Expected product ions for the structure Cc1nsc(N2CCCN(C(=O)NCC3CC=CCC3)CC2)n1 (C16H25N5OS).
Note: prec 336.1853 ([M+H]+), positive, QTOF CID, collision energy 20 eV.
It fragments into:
199.1018:100 336.1857:95 225.0808:12 201.0983:6 197.0500:2
